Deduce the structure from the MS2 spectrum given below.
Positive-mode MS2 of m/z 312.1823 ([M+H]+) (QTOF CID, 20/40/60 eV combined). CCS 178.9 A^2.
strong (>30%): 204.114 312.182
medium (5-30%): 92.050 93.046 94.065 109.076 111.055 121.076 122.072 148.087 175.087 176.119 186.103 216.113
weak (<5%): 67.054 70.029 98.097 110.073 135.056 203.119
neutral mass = 311.1746
formula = C17H21N5O
groups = amide, aniline nitrogen, pyridine, piperidine, pyrimidine
smiles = Cc1ccc(NC(=O)C2CCCN(c3ccnc(C)n3)C2)nc1
